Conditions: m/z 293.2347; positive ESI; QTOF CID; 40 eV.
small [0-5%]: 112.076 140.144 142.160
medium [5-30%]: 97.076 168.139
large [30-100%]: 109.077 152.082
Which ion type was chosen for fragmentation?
[M+H]+
MONOISOTOPIC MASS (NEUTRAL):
292.2263
Which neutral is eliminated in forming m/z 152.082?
C9H19N
Best-fit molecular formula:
C16H28N4O
Double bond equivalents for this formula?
5
List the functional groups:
urea, piperidine, pyrazole
Molecular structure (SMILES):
Cc1c(CNC(=O)N2CCCCC2CC(C)C)cnn1C
